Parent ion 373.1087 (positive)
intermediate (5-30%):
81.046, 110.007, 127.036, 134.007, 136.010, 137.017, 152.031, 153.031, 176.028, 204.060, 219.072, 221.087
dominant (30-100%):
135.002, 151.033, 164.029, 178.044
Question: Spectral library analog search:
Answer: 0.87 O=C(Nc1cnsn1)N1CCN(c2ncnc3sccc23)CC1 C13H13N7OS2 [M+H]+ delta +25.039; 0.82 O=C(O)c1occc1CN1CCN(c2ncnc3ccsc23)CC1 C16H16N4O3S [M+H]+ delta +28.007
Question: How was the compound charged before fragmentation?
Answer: [M+H]+
Question: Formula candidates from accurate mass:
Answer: C20H17FO6 (+1.4 ppm), C13H14F6N4O2 (-1.8 ppm), C16H16N6O3S (+2.6 ppm), C11H23Cl2N6O2P (+4.6 ppm); 139 CHNOPSFCl formulas within 10 ppm
Question: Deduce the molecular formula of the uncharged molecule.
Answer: C16H16N6O3S
Question: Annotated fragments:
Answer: 221.087 C10H13N4S+, 178.044 C8H8N3S+, 164.029 C7H6N3S+, 153.031 C6H5N2O3+, 135.002 C6H3N2S+
Question: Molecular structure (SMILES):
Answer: Cn1nc(C(=O)O)cc1C(=O)N1CCN(c2ncnc3ccsc23)CC1
Question: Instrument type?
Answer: Bruker timsTOF Pro 2
Question: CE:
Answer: 60 eV
Question: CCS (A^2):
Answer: 183.8
